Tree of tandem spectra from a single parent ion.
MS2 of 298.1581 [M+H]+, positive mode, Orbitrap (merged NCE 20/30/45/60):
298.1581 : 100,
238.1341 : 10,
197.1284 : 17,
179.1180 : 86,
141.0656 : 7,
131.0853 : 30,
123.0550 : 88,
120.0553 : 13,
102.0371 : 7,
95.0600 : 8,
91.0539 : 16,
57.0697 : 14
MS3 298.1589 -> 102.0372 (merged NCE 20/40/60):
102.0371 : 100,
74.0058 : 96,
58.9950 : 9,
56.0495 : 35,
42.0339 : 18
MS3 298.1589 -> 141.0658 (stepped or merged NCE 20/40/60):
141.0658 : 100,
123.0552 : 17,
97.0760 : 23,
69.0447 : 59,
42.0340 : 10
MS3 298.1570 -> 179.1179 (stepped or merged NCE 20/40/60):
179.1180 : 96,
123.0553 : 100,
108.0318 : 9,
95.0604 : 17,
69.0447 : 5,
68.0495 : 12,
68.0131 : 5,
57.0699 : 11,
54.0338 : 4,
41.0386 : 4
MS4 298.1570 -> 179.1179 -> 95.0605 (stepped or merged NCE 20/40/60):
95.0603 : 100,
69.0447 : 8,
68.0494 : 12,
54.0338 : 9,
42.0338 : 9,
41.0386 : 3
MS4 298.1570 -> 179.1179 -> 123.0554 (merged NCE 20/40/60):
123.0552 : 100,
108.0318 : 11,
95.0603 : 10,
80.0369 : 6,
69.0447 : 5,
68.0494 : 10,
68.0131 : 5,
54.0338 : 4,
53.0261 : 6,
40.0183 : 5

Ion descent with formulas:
C14H24N3O2S+ -(C10H16N2O2)-> C4H8NS+
C14H24N3O2S+ -(C4H9NOS)-> C10H15N2O+ -(C5H8O)-> C5H7N2+
C14H24N3O2S+ -(C4H9NOS)-> C10H15N2O+ -(C4H8)-> C6H7N2O+
1. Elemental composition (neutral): C14H23N3O2S
2. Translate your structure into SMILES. CCc1c(C(=O)N2CC[S+]([O-])CC2)cnn1CC(C)C
